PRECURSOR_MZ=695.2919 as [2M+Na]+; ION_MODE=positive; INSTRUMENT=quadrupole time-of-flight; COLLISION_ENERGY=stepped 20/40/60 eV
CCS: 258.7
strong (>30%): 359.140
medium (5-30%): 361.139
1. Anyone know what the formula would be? C17H24N2O3S
2. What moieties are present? amide; methoxy; thioether; benzene ring; piperidine
3. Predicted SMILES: c1c(C)ccc(OC)c1NC(=O)CSCC(=O)N1CCCCC1
